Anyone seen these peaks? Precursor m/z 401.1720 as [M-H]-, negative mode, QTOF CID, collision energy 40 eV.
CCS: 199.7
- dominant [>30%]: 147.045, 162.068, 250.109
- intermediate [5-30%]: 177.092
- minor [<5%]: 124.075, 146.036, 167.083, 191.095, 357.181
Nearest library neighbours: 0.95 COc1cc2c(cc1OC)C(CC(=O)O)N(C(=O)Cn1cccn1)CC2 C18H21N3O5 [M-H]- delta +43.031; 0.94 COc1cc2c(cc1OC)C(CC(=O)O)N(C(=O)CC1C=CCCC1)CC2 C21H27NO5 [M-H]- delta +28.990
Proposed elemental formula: C21H26N2O6
Precursor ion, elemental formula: C21H25N2O6-
Output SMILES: COc1cc2c(cc1OC)C(CC(=O)O)N(C(=O)CCc1c(C)noc1C)CC2
